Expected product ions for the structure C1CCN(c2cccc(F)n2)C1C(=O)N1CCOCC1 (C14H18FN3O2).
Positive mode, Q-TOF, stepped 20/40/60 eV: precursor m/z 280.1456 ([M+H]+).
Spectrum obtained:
mz 96.025; rel_int 8 / mz 123.036; rel_int 5 / mz 125.051; rel_int 2 / mz 137.052; rel_int 2 / mz 149.051; rel_int 5 / mz 163.067; rel_int 3 / mz 165.083; rel_int 100 / mz 193.079; rel_int 3
CCS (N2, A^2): 237.7
